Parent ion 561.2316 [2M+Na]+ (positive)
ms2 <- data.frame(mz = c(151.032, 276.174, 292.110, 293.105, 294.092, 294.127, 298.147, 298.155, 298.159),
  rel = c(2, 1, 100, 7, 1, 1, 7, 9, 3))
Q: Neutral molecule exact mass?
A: 269.1198
Q: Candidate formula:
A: C12H19N3O2S
Q: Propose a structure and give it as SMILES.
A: N(C(=O)Nc1nc(CC)cs1)C(C)C1CCCO1
Q: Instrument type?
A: Bruker timsTOF Pro 2
Q: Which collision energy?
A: 20 eV
Q: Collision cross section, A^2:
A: 243.1
